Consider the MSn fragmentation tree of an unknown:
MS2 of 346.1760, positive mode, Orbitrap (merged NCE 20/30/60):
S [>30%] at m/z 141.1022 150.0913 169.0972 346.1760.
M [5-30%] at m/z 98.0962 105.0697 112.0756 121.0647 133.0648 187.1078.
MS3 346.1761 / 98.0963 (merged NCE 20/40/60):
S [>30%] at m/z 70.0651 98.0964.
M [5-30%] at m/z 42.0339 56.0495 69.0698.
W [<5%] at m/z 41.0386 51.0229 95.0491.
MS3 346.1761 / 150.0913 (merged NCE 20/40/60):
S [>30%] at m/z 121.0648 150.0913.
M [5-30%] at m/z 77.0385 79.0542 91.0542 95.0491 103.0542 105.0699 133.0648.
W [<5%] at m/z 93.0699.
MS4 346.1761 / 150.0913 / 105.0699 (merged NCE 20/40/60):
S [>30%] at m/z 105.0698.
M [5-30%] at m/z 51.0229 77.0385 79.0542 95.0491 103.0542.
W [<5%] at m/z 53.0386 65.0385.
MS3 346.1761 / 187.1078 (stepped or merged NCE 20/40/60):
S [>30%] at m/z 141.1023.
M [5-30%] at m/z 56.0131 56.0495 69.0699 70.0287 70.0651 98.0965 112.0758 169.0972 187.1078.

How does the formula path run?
C18H24N3O4+, minus C12H12N2O4 gives C6H12N+
C18H24N3O4+, minus C9H12N2O3 gives C9H12NO+, minus CH3NO gives C8H9+
Precursor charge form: [M+H]+. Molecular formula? C18H23N3O4. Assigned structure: CCC1(CC)NC(=O)N(CC(=O)N2CCc3ccc(O)cc3C2)C1=O.
